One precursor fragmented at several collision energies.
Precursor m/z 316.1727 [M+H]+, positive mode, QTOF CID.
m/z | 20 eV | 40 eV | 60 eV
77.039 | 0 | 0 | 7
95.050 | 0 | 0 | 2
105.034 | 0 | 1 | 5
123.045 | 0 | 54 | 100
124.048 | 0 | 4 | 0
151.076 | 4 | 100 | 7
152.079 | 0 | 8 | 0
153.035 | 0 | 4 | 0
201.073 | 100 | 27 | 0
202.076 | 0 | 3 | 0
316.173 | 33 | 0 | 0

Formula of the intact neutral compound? C16H23F2NO3
Structure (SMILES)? CCOc1cc(CNC2CCC(CO)C2)ccc1OC(F)F
